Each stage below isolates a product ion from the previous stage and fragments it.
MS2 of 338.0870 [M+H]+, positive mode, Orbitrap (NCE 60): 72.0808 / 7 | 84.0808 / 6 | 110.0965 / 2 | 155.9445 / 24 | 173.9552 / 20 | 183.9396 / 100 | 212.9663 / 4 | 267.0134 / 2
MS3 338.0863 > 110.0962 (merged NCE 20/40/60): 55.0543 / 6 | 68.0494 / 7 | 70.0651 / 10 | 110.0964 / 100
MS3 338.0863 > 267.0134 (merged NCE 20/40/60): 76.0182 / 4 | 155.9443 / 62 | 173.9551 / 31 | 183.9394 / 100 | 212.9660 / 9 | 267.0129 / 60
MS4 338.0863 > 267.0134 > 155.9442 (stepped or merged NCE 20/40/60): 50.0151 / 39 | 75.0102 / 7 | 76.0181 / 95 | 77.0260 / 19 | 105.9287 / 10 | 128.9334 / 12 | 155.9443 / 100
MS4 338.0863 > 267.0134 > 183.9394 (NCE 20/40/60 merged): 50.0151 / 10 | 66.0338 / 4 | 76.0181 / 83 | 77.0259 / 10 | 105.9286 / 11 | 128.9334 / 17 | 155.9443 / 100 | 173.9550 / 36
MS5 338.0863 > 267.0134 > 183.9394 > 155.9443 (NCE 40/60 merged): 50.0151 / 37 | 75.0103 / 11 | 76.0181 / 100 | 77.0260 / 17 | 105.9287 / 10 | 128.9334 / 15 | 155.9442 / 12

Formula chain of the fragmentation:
C15H21BrN3O+ -(C8H9BrN2O)-> C7H12N+
C15H21BrN3O+ -(C4H9N)-> C11H12BrN2O+ -(C6H9NO)-> C5H3BrN+
C15H21BrN3O+ -(C4H9N)-> C11H12BrN2O+ -(C5H9N)-> C6H3BrNO+ -(CO)-> C5H3BrN+
1. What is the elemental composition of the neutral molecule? C15H20BrN3O
2. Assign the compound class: Pyridinecarboxylic acids and derivatives
3. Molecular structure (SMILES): O=C(c1cncc(Br)c1)N1CCC(N2CCCC2)CC1
